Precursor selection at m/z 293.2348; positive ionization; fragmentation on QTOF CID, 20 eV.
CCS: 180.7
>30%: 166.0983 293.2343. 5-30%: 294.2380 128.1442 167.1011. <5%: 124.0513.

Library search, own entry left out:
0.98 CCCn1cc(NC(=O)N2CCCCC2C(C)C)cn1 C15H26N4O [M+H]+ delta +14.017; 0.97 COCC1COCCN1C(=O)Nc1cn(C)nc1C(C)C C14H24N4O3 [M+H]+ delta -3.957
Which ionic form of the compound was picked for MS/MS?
[M+H]+
Determine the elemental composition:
C16H28N4O
double_bond_equivalents:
5
Inferred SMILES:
N(C)(CC1CCCCC1)C(=O)Nc1cn(C)nc1C(C)C
